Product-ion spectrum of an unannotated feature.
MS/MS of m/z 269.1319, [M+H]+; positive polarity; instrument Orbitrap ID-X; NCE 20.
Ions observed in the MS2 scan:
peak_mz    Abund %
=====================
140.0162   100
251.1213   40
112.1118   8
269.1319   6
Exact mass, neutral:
268.1245
Formula, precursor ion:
C13H21N2O2S+
Determine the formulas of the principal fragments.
251.1213 C13H19N2OS+; 140.0162 C6H6NOS+; 112.1118 C7H14N+
Any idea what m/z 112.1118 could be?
C7H14N+
Determine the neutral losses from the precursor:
H2O (water) to 251.1213
Neutral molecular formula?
C13H20N2O2S
Rings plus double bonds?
5
Which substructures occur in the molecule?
amide; alcohol; thiazole
Output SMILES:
CN(CC1(O)CCCC1)C(=O)CCc1cscn1
